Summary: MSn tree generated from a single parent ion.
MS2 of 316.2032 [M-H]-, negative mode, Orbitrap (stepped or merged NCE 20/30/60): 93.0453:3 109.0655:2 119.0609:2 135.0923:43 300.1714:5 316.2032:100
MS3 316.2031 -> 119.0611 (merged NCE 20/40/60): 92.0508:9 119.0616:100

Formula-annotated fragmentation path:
C18H26N3O2- -(C11H19NO2)-> C7H7N2-
1. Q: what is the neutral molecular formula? C18H27N3O2
2. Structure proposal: CC(C)c1cncc(NC(=O)C2CCC(C(=O)N(C)C)CC2)c1
